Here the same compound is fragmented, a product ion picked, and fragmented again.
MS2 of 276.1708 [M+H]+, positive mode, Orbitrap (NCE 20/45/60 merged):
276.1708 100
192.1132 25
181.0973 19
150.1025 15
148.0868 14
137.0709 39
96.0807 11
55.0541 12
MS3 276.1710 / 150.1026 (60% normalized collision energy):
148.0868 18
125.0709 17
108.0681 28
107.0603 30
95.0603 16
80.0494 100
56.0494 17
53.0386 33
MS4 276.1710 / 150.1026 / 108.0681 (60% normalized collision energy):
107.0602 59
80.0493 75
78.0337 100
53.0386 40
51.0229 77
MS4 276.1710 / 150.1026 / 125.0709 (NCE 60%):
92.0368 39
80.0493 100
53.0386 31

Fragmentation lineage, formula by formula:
C15H22N3O2+, minus C7H10O2 gives C8H12N3+, minus C2H4N gives C6H8N2+
Question: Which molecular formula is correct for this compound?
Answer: C15H21N3O2
Question: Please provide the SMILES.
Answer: CN(C(=O)CC1CC1)c1ccc(N2CCOCC2)nc1
